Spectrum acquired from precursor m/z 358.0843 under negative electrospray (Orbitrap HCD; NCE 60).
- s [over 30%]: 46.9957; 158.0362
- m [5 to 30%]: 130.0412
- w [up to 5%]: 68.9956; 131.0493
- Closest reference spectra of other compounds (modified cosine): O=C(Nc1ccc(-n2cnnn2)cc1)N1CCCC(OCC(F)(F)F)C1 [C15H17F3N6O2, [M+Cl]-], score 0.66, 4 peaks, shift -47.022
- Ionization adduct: [M-H]-
- Which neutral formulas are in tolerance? C15H16F3N3O2S (+0.1 ppm), C8H16F3N9S2 (-1.8 ppm), C19H18ClNO4 (-2.4 ppm); 58 CHNOPSFCl formulas within 5 ppm
- Empirical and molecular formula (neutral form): C15H16F3N3O2S
- Assign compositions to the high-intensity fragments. 158.0362 C8H4N3O-, 130.0412 C7H4N3-, 46.9957 CH3S-
- Structure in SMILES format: CSCC(C)(C)C(=O)Nc1ccc(-c2noc(C(F)(F)F)n2)cc1
